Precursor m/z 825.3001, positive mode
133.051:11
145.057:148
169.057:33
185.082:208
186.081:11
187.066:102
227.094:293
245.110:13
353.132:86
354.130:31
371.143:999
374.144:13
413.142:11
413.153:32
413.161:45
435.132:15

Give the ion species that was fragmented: [2M+H]+
Composition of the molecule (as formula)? C20H18F2N6O2
Compound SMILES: CC(=O)Nc1cc(F)c(F)cc1NC(=O)CCc1c(C)nc2c(C#N)cnn2c1C
Instrument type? Bruker timsTOF Pro 2
Collision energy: 60 eV
Collision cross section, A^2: 253.8
